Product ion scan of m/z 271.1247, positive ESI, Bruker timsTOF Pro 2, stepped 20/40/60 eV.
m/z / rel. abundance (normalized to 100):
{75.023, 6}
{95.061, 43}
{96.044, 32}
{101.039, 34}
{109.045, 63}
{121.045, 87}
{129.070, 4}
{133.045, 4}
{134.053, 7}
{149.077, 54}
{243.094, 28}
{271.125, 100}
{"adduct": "[M+H]+", "fragments": "243.094 C14H12FN2O+; 149.077 C10H10F+; 134.053 C9H7F+; 121.045 C8H6F+; 109.045 C7H6F+; 101.039 C8H5+; 96.044 C5H6NO+; 95.061 C5H7N2+", "neutral_losses": "C2H4 (ethylene) to 243.094", "formula": "C16H15FN2O", "rdbe": "10", "groups": "amide; benzene ring; pyridine; aryl fluoride", "smiles": "O=C(Nc1ccncc1)C1(c2ccc(F)cc2)CCC1", "name": "1-(4-fluorophenyl)-N-(pyridin-4-yl)cyclobutane-1-carboxamide"}
